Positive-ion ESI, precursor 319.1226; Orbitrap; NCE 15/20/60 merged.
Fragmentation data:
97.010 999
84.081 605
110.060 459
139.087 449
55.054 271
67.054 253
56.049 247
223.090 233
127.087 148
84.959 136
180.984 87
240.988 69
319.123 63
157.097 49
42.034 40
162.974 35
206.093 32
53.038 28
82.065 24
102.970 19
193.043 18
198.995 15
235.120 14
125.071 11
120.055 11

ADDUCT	[M+H]+
PRECURSOR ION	C15H19N4O2S+
FRAGMENTS	223.090 C11H15N2OS+; 139.087 C7H11N2O+; 110.060 C6H8NO+; 97.010 C5H5S+; 84.081 C5H10N+; 67.054 C5H7+; 56.049 C3H6N+; 55.054 C4H7+
FORMULA	C15H18N4O2S
RDBE	9
GROUPS	urea; piperidine; thiophene
SMILES	O=C(NCc1cccs1)N1CCC(Oc2cnccn2)CC1
